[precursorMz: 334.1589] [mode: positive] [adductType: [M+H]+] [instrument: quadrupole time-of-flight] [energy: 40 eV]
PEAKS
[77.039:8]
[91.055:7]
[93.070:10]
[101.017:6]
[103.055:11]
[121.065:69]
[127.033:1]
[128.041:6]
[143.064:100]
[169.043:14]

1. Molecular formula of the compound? C17H23N3O2S
2. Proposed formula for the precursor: C17H24N3O2S+
3. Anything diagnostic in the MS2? 91.055 = benzyl/tropylium, 77.039 = phenyl
4. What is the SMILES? CCN(C(=O)Nc1ncc(C(C)C)s1)C(C)c1cccc(O)c1
5. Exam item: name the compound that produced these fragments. 1-ethyl-1-[1-(3-hydroxyphenyl)ethyl]-3-[5-(propan-2-yl)-1,3-thiazol-2-yl]urea
